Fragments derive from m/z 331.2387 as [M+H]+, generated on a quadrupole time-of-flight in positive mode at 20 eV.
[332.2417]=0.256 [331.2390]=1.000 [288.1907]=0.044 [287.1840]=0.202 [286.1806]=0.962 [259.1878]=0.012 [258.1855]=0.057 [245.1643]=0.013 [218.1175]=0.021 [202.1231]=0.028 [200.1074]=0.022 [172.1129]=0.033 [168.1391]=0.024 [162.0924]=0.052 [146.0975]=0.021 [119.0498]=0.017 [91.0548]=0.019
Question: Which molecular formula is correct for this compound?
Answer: C20H30N2O2
Question: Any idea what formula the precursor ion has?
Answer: C20H31N2O2+
Question: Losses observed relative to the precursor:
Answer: C2H7N (dimethylamine or ethylamine) to 286.1806
Question: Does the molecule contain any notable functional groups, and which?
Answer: amide, tertiary amine, benzene ring, piperidine
Question: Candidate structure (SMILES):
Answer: CN(C)Cc1ccc(C(=O)N2CCC(OC3CCCC3)CC2)cc1
